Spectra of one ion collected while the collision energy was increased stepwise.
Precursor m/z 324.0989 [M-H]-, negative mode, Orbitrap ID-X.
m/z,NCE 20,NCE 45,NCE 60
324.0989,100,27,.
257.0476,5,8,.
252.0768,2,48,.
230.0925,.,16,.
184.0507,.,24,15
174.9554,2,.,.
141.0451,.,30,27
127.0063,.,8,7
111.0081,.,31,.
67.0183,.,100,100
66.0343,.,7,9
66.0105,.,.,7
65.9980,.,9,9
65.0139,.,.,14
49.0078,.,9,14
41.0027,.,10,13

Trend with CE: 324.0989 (C17H14N3O4-) dominant early, 67.0183 (C4H3O-) dominant late.
FRAGMENTS: 252.0768 C14H10N3O2-; 230.0925 C12H12N3O2-; 184.0507 C10H6N3O-; 141.0451 C9H5N2-; 67.0183 C4H3O-; 49.0078 C4H-; 41.0027 C2HO-
FORMULA: C17H15N3O4
SMILES: CCOC(=O)c1cnn(-c2ccccc2)c1NC(=O)c1ccco1
